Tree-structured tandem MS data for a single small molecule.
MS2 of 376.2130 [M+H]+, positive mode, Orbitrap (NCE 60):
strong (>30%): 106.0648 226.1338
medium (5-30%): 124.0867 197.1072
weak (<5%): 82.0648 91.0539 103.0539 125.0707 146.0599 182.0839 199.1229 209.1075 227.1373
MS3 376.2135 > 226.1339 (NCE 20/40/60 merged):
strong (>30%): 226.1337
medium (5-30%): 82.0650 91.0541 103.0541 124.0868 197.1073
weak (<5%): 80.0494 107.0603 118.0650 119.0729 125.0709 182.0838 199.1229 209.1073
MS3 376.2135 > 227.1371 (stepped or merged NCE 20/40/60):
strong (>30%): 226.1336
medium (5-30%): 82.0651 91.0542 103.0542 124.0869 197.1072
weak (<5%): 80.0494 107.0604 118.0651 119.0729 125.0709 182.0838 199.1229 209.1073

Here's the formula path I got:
C22H26N5O+ -(C8H10N2O)-> C14H16N3+
Q: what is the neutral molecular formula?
C22H25N5O
What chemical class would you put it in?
Organic acids and derivatives > Carboxylic acids and derivatives > Amino acids, peptides, and analogues
Canonical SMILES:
c1cc(CCNC(=O)C(Cc2ccccc2)Nc2nc(C)cc(C)n2)ccn1
